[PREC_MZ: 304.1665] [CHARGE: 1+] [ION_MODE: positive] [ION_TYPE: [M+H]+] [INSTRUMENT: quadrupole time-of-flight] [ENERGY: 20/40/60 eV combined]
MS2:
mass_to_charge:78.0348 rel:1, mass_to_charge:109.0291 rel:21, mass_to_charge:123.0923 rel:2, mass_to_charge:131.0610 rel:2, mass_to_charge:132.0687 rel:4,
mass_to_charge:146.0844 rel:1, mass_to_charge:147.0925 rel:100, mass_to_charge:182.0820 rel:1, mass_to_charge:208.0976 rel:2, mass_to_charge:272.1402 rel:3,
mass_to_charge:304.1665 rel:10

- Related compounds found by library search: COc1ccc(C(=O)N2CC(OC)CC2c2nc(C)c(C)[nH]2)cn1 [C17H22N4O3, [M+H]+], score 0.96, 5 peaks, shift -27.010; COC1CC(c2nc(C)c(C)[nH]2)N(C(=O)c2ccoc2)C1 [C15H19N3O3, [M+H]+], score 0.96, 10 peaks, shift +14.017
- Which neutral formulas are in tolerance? C13H22FN3O4 (-0.7 ppm), C16H21N3O3 (+3.1 ppm), C14H18FN7 (-5.1 ppm); 21 CHNOPSFCl formulas within 10 ppm
- What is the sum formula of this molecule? C16H21N3O3
- Structure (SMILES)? [nH]1c(C2CC(OC)CN2C(=O)c2ccc(C)o2)nc(C)c1C
